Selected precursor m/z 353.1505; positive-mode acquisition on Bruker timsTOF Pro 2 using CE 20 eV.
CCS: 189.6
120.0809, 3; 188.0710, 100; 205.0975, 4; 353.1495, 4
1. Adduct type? [M+H]+
2. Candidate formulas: C20H20N2O4 (+2.6 ppm), C15H26FO6P (-5.3 ppm), C17H24N2O4S (-7.0 ppm), C15H18F2N6O2 (-7.7 ppm); 72 CHNOPSFCl formulas within 10 ppm
3. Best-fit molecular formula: C20H20N2O4
4. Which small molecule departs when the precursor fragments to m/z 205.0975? C9H8O2
5. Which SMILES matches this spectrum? N(C(=O)c1ccc2c(c1)CCCC(=O)N2)C(C)(C(=O)O)c1ccccc1
